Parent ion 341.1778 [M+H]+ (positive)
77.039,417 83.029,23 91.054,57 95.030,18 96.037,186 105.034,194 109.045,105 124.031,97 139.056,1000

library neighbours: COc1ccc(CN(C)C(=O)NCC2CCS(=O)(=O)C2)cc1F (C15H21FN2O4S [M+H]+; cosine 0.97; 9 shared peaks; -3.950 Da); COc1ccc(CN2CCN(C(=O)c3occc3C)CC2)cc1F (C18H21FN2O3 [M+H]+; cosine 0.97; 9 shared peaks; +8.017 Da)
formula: C19H21FN4O
name: 6-(4-{[(3-fluoro-4-methoxyphenyl)methyl]amino}piperidin-1-yl)pyridine-3-carbonitrile
smiles: COc1ccc(CNC2CCN(c3ccc(C#N)cn3)CC2)cc1F
instrument: Bruker timsTOF Pro 2
collision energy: 60 eV
ccs: 180.6
